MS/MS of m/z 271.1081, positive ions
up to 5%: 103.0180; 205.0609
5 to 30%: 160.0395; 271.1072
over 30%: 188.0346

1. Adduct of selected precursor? [M+H]+
2. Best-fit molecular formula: C15H14N2O3
3. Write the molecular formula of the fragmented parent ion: C15H15N2O3+
4. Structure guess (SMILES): CN1C(=O)c2ccc(C(=O)N3CC4(CC4)C3)cc2C1=O
5. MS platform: Bruker timsTOF Pro 2
6. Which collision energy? 20 eV
7. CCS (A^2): 166.8
